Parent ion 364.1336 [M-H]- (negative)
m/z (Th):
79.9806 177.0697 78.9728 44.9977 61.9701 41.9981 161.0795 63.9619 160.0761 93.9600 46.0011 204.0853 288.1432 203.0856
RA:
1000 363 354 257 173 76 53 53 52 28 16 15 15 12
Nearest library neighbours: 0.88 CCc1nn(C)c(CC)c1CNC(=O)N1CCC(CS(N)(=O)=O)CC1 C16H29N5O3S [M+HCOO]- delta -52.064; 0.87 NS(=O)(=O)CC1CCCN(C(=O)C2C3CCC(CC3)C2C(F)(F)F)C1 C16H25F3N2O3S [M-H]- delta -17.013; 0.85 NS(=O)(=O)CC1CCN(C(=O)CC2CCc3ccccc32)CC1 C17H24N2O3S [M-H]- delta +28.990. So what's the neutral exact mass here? 365.1409. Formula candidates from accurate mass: C17H23N3O4S (-0.1 ppm), C16H21FN5O2P (-2.2 ppm), C19H25Cl2N3 (-4.6 ppm); 45 CHNOPSFCl formulas within 5 ppm. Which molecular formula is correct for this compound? C17H23N3O4S. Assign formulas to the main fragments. 177.0697 C6H13N2O2S-, 79.9806 H2NO2S-, 78.9728 HNO2S-, 61.9701 NOS-, 41.9981 CNO-. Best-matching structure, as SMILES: Cc1oc2ccccc2c1CNC(=O)N1CCC(CS(N)(=O)=O)CC1. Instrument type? Orbitrap ID-X. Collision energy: NCE 60.
